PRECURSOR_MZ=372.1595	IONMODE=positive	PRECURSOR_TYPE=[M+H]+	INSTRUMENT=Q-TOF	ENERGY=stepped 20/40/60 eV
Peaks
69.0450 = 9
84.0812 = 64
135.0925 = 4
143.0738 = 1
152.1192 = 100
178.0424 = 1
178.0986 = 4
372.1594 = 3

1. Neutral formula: C19H22ClN5O
2. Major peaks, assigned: 152.1192 C8H14N3+; 135.0925 C8H11N2+; 84.0812 C5H10N+; 69.0450 C3H5N2+
3. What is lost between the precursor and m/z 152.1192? C11H9ClN2O
4. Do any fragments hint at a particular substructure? 84.0812 = tetrahydropyridinium (piperidine type)
5. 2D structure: C1CCN(C(=O)NCCc2c[nH]c3ccc(Cl)cc23)C(c2ncc[nH]2)C1
6. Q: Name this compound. N-[2-(5-chloro-1H-indol-3-yl)ethyl]-2-(1H-imidazol-2-yl)piperidine-1-carboxamide
